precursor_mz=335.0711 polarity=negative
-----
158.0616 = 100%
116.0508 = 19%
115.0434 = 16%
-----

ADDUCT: [M-H]-
NEUTRAL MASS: 336.0780
FORMULA: C15H16N2O5S
FRAGMENTS: 158.0616 C10H8NO-; 116.0508 C8H6N-; 115.0434 C8H5N-
RDBE: 9
SMILES: C=CCN(CC(=O)O)S(=O)(=O)c1nc(C)oc1-c1ccccc1
INSTRUMENT: Bruker timsTOF Pro 2
COLLISION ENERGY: 40 eV
CCS: 172.8
